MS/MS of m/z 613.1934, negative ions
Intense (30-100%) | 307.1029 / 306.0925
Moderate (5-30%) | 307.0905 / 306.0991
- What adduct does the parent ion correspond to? [2M-H]-
- Which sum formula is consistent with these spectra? C14H17N3O3S
- Instrument: Bruker timsTOF Pro 2
- Energy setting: 20 eV
- Collision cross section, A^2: 235.5
